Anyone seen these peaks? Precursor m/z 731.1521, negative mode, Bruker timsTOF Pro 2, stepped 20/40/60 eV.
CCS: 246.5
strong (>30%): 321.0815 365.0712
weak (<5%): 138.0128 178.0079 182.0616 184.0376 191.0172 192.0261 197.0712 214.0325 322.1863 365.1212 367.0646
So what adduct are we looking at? [2M-H]-. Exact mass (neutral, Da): 366.0787. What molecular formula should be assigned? C18H14N4O3S. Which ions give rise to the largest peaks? 365.0712 C18H13N4O3S-, 321.0815 C17H13N4OS-. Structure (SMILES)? O=C(O)C1Cc2ccccc2CN1C(=O)c1csc(-c2ncccn2)n1.
